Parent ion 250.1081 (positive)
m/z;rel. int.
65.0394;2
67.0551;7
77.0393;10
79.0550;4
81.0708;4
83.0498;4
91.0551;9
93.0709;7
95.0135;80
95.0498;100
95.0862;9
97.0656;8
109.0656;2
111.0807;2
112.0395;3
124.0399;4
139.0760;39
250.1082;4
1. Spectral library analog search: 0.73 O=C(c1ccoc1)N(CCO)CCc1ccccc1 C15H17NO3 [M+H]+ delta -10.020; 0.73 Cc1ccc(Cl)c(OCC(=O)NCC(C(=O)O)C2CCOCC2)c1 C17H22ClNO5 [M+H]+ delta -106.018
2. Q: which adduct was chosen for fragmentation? [M+H-H2O]+
3. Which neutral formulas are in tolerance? C10H18FNO6 (-1.6 ppm), C13H17NO5 (+2.7 ppm), C13H18ClN3O (-9.2 ppm); 15 CHNOPSFCl formulas within 10 ppm
4. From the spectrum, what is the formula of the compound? C13H17NO5
5. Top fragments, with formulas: 139.0760 C8H11O2+, 97.0656 C6H9O+, 95.0862 C7H11+, 95.0498 C6H7O+, 95.0135 C5H3O2+, 93.0709 C7H9+, 91.0551 C7H7+, 77.0393 C6H5+
6. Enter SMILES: O=C(NCC(C(=O)O)C1CCOCC1)c1ccoc1
7. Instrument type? Bruker timsTOF Pro 2
8. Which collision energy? 20/40/60 eV combined
9. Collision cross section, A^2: 158.3
